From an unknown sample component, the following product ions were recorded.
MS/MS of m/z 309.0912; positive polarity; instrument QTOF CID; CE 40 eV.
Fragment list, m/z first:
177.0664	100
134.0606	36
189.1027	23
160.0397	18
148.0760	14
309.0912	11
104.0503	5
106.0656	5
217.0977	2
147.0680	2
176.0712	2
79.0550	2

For [M+H]+ the neutral molecule weighs 309.0912 - 1.0073 = 308.0839.
Mass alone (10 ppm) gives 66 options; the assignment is C14H16N2O4S, error +2.7 ppm, RDBE 8.
Main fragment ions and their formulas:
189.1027 C11H13N2O+, loss of C3H4O3S
177.0664 C9H9N2O2+, loss of C5H8O2S
160.0397 C9H6NO2+, loss of C5H11NO2S
134.0606 C8H8NO+, loss of C6H9NO3S
106.0656 C7H8N+, loss of C7H9NO4S
104.0503 C7H6N+, loss of C7H11NO4S
Fragment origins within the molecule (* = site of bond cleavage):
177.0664 *NC(=O)c1cc2nc(C)ccc2o1
160.0397 *C(=O)c1cc2nc(C)ccc2o1
134.0606 *c1cc2nc(C)ccc2o1
It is 5-methyl-N-(3-methyl-1,1-dioxo-1lambda6-thiolan-3-yl)furo[3,2-b]pyridine-2-carboxamide, C14H16N2O4S; SMILES string Cc1ccc2oc(C(=O)NC3(C)CCS(=O)(=O)C3)cc2n1.
